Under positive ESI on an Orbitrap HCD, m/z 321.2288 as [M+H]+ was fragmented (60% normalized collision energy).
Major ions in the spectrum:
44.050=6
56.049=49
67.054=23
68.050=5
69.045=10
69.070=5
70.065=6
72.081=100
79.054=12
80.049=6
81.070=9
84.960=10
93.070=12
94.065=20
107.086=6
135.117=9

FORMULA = C17H28N4O2
SMILES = CC(O)c1cn(C2CN(C(=O)CCCC3CCCCC3)C2)nn1
